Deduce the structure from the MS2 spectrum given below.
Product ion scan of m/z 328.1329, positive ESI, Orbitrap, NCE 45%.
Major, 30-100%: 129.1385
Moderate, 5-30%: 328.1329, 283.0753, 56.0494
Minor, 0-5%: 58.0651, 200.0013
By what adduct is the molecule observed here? [M+H]+. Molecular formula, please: C14H21N3O4S. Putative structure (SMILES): COc1ccc(S(N)(=O)=O)cc1C(=O)NC1CCN(C)CC1.
